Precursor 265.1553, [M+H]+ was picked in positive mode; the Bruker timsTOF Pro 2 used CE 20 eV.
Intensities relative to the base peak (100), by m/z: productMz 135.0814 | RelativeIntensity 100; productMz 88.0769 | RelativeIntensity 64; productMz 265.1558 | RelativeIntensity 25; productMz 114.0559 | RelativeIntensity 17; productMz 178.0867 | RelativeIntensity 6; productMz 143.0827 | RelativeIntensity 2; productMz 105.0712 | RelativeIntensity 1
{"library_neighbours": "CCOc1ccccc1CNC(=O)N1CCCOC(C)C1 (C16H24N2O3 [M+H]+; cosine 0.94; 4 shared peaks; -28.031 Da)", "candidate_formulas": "C11H21FN2O4 (-1.9 ppm), C14H20N2O3 (+2.4 ppm), C13H25ClO3 (-4.5 ppm), C9H21ClN6O (+5.6 ppm), C14H20F4 (-7.9 ppm); 12 CHNOPSFCl formulas within 10 ppm", "formula": "C14H20N2O3", "fragments": "178.0867 C10H12NO2+; 135.0814 C9H11O+; 114.0559 C5H8NO2+; 88.0769 C4H10NO+", "smiles": "COc1cc(C)cc(CNC(=O)N2CCOCC2)c1"}
